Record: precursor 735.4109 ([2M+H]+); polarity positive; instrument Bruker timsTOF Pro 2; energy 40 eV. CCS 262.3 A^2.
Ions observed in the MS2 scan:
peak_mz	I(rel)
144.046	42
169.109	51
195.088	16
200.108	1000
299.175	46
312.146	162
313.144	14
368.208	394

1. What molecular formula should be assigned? C20H25N5O2
2. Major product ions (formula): 368.208 C20H26N5O2+; 312.146 C16H18N5O2+; 299.175 C18H23N2O2+; 200.108 C13H14NO+; 169.109 C7H13N4O+; 144.046 C9H6NO+
3. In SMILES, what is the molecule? CC(C)(C)c1ccc2cc(C(=O)N3CCOC(Cn4ccnn4)C3)[nH]c2c1
4. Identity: 6-tert-butyl-2-{2-[(1H-1,2,3-triazol-1-yl)methyl]morpholine-4-carbonyl}-1H-indole
